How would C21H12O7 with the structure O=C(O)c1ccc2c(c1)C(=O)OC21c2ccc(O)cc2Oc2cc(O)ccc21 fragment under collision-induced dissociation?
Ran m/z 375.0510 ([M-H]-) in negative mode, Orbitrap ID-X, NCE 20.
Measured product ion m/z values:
+++, >30%: 287.0702 [C19H11O3-], 330.0518 [C20H10O5-], 331.0595 [C20H11O5-], 375.0493 [C21H11O7-]. ++, 5-30%: 307.0381 [C21H7O3-]. +, <5%: 286.0626 [C19H10O3-].
